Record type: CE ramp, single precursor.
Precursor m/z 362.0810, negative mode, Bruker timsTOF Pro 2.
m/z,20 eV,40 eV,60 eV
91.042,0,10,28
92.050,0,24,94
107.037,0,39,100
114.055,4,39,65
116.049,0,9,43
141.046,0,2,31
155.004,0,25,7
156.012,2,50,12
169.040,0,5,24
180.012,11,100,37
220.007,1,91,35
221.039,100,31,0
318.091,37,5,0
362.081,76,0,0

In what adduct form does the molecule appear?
[M-H]-
What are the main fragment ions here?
318.091 C15H16N3O3S-; 221.039 C10H9N2O2S-; 220.007 C10H6NO3S-; 169.040 C10H5N2O-; 141.046 C9H5N2-; 114.055 C5H8NO2-
Empirical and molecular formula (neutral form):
C16H17N3O5S
Enter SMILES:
C1(C(=O)O)CCCN1C(=O)c1cnn(-c2ccccc2S(C)(=O)=O)c1
